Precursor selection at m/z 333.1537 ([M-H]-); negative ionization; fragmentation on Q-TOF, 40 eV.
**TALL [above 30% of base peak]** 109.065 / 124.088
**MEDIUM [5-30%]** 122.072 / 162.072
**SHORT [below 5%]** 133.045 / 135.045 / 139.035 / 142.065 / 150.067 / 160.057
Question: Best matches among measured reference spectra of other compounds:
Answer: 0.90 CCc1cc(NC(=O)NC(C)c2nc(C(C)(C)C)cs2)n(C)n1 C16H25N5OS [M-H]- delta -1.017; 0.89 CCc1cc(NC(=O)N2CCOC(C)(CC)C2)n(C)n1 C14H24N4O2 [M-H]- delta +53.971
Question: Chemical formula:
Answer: C17H20F2N4O
Question: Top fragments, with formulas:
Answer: 162.072 C10H9FN-; 160.057 C10H7FN-; 124.088 C6H10N3-; 122.072 C6H8N3-
Question: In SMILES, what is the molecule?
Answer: CCc1cc(NC(=O)N2CCC(c3c(F)cccc3F)C2)n(C)n1
